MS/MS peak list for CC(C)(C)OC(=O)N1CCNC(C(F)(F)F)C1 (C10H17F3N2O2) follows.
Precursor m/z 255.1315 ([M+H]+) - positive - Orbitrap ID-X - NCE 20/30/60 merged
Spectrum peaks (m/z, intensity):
{"mz": [44.0493, 57.0696, 106.0459, 112.0366, 138.0524, 155.0788, 199.0689], "intensity": [16, 6, 3, 11, 3, 100, 17], "assignment": ["C2H6N+", "C4H9+", "C4H6F2N+", "C3H5F3N+", "C5H7F3N+", "C5H10F3N2+", "C6H10F3N2O2+"]}
